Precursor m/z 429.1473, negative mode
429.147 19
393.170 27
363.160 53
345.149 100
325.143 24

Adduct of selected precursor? [M+Cl]-. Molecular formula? C21H27FO6. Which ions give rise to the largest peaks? 393.170 C21H26FO6-, 363.160 C20H24FO5-. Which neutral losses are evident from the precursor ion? ClH (hydrogen chloride) to 393.170. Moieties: ketone, alcohol, steroid-type tetracycle. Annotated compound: triamcinolone. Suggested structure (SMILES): CC12C=CC(=O)C=C1CCC1C3CC(O)C(O)(C(=O)CO)C3(C)CC(O)C12F. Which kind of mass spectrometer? Orbitrap ID-X. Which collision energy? 20% (normalized).
